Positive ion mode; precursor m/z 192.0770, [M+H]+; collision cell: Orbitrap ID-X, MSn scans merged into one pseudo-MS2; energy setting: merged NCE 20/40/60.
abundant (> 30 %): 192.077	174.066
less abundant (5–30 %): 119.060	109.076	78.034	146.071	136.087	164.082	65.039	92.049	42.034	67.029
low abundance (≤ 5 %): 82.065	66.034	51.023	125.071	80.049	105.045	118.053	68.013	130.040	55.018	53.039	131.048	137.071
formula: C9H9N3O2
precursor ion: C9H10N3O2+
fragments: 174.066 C9H8N3O+; 164.082 C8H10N3O+; 146.071 C8H8N3+
smiles: Cc1cc(C)n2ncc(C(=O)O)c2n1
